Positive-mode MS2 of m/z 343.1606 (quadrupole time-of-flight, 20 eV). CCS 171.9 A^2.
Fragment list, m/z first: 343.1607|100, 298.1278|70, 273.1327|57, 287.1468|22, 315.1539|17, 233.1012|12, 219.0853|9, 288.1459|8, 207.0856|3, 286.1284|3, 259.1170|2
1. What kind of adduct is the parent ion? [M+H]+
2. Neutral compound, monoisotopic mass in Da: 342.1528
3. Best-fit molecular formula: C13H17F3N8
4. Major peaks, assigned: 273.1327 C12H16F3N4+; 233.1012 C9H12F3N4+; 219.0853 C8H10F3N4+; 207.0856 C7H10F3N4+
5. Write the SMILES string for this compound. CN(C)c1cc(C(F)(F)F)nc(N2CCCC(c3nnn[nH]3)C2)n1
6. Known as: N,N-dimethyl-2-[3-(1H-1,2,3,4-tetrazol-5-yl)piperidin-1-yl]-6-(trifluoromethyl)pyrimidin-4-amine
